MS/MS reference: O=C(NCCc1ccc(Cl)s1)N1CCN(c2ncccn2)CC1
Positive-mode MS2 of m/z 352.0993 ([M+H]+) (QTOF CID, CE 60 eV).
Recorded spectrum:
**low, 0-5%** 81.046 [C4H5N2+],120.057,110.019 [C6H6S+],121.053,109.011 [C6H5S+],106.041 [C5H4N3+],144.988 [C6H6ClS+]
**mid, 5-30%** 95.061 [C5H7N2+],80.050 [C5H6N+],148.087 [C8H10N3+],79.030 [C4H3N2+],149.083,96.057 [C4H6N3+],133.064,78.035 [C5H4N+]
**high, 30-100%** 122.072 [C6H8N3+]
Ion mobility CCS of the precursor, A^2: 170.6
